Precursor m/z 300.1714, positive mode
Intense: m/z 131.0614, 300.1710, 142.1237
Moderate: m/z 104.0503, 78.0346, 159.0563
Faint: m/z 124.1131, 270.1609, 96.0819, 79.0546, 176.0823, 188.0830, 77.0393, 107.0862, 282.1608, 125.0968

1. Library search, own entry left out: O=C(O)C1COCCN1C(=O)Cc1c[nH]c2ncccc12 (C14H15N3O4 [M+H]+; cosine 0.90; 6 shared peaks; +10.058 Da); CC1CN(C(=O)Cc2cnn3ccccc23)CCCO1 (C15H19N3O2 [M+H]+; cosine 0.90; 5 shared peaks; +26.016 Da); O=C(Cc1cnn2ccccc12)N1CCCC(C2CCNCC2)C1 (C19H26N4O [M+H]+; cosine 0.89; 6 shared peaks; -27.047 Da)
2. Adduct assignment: [M+H]+
3. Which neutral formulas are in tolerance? C12H24F3N3S (-0.6 ppm), C11H27Cl2N5 (-0.8 ppm), C17H21N3O2 (+2.5 ppm), C15H26NO3P (-3.0 ppm), C16H26ClNO2 (-3.6 ppm); 22 CHNOPSFCl formulas within 10 ppm
4. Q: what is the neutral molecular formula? C17H21N3O2
5. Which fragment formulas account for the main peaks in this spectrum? 159.0563 C9H7N2O+; 142.1237 C8H16NO+; 131.0614 C8H7N2+; 104.0503 C7H6N+; 78.0346 C5H4N+
6. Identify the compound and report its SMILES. O=C(Cc1cnn2ccccc12)N1CCCC1C1CCCO1
7. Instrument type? Bruker timsTOF Pro 2
8. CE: stepped 20/40/60 eV
9. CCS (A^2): 167.1
